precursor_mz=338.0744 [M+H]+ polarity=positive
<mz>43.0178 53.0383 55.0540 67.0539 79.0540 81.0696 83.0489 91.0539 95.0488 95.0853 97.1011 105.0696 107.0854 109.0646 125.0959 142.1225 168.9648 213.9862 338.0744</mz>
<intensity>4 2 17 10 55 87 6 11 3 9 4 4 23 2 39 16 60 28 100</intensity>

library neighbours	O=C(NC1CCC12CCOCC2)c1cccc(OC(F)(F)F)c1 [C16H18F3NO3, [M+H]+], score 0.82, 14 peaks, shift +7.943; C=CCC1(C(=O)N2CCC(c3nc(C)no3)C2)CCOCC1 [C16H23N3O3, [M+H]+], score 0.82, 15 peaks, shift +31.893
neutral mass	337.0677
formula	C16H20BrNO2
fragments	213.9862 C8H9BrNO+, 168.9648 C7H6Br+, 142.1225 C8H16NO+, 125.0959 C8H13O+, 107.0854 C8H11+, 81.0696 C6H9+, 79.0540 C6H7+, 55.0540 C4H7+
smiles	O=C(Cc1ccc(Br)cc1)NC1CCC12CCOCC2
instrument	Orbitrap ID-X
collision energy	merged NCE 20/30/60
